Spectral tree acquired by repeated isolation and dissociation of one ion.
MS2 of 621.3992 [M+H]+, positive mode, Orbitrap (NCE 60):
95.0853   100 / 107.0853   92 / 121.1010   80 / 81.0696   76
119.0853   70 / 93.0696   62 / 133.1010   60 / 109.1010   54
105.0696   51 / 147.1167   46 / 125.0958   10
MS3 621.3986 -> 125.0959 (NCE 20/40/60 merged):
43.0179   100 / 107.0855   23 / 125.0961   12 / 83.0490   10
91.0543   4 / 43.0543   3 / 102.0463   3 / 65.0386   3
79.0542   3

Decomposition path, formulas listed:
C35H57O9+ -(C27H44O8)-> C8H13O+
Elemental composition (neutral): C35H56O9
Assigned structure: C=C(C)C(O)CCC(C)(O)C1(O)CCC2(C)C1C(OC(C)=O)CC1C3(C)CCC(OC(=O)CC(=O)O)C(C)(C)C3CCC12C
